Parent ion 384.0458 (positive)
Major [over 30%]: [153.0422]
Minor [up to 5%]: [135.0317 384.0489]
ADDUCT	[M+H]+
FORMULA	C15H8F7NO3
FRAGMENTS	153.0422 C7H7NO3+
SMILES	O=C(O)c1cc(NCc2c(F)c(F)c(C(F)(F)F)c(F)c2F)ccc1O
NAME	Nelonemdaz
INSTRUMENT	Orbitrap ID-X
COLLISION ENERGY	NCE 15
